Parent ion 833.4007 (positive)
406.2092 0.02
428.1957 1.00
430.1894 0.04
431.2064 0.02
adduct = [2M+Na]+
neutral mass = 405.2052
formula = C24H27N3O3
rdbe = 13
instrument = Bruker timsTOF Pro 2
collision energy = 20 eV
ccs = 283.3
